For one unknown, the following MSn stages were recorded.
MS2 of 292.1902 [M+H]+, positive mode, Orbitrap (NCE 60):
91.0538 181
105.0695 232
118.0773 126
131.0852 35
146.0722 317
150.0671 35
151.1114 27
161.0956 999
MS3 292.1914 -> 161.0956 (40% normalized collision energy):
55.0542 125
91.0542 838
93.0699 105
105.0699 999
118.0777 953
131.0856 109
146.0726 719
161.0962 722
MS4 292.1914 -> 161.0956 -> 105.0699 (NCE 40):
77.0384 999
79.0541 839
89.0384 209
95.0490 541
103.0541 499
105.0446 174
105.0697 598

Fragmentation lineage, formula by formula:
C17H26NO3+ -(C6H13NO2)-> C11H13O+ -(C3H4O)-> C8H9+
Formula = C17H25NO3
Smiles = CC(C)CC(NC(=O)c1ccc(C(C)(C)C)cc1)C(=O)O
